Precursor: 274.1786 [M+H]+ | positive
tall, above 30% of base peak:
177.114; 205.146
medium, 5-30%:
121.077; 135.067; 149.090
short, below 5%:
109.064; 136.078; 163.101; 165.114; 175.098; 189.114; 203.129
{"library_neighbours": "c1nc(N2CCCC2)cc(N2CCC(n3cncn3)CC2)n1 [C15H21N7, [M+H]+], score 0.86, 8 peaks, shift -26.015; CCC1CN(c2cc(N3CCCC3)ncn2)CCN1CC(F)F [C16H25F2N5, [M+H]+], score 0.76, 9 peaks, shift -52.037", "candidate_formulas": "C12H23F4NO (-0.9 ppm), C13H19N7 (+4.1 ppm), C7H21F2N7O2 (-4.2 ppm), C17H23NO2 (-5.7 ppm); 10 CHNOPSFCl formulas within 10 ppm", "formula": "C13H19N7", "fragments": "205.146 C11H17N4+; 177.114 C9H13N4+; 135.067 C6H7N4+; 121.077 C7H9N2+", "rdbe": "8", "smiles": "c1cn(CCCNc2cc(N3CCCC3)ncn2)nn1", "instrument": "Bruker timsTOF Pro 2", "collision_energy": "40 eV"}
